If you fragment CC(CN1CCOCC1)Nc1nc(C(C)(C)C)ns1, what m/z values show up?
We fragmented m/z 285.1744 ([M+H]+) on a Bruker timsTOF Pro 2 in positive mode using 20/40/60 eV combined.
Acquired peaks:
#mass rel_int
84.0817 5
86.0608 3
98.0972 3
115.0332 3
128.1076 100
198.1068 47
285.1754 93
